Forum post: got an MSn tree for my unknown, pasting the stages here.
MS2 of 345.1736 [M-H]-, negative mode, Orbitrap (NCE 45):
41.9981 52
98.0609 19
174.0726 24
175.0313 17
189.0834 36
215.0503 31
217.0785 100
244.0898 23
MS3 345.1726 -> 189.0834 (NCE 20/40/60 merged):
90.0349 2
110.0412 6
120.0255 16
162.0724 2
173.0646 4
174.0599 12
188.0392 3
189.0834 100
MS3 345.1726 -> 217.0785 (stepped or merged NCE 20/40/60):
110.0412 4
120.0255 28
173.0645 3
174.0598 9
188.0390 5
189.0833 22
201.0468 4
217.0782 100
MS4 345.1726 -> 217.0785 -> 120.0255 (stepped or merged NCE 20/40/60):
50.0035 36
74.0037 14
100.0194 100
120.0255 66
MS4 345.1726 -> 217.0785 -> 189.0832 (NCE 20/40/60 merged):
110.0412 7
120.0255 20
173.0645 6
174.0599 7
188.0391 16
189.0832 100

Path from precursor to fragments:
C18H22FN4O2- -(C7H12N2O2)-> C11H10FN2-
C18H22FN4O2- -(C6H12N2O)-> C12H10FN2O- -(CO)-> C11H10FN2-
{"formula": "C18H23FN4O2", "smiles": "CCCc1c(NC(=O)N2CCC(O)CC2)cnn1-c1cccc(F)c1"}
